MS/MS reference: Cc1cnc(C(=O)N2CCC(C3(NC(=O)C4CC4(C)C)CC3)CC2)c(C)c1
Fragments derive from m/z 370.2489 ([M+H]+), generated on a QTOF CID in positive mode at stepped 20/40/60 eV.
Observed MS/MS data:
m/e | 77.0398 | 79.0552 | 97.0664 | 106.0661 | 124.1129 | 134.0610 | 245.1662 | 256.1811 | 257.1651 | 274.1921 | 352.2366 | 370.2488
Rel. Int. | 4 | 4 | 7 | 51 | 13 | 9 | 3 | 8 | 12 | 74 | 2 | 100
